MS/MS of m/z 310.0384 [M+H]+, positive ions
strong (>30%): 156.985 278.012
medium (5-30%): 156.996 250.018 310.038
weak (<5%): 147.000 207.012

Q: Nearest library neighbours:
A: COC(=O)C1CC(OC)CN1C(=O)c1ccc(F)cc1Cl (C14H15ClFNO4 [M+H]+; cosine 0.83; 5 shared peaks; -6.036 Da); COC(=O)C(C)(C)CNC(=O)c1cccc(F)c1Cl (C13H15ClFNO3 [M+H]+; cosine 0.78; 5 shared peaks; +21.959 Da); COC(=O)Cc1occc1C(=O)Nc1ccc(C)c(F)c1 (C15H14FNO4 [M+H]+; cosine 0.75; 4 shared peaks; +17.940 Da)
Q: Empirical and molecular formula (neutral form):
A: C13H9ClFN3O3
Q: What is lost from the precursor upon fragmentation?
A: CH4O (methanol) to 278.012
Q: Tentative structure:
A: c1(F)ccc(Cl)cc1C(=O)Nc1nccnc1C(=O)OC
Q: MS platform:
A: Orbitrap ID-X
Q: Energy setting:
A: NCE 15/20/60 merged
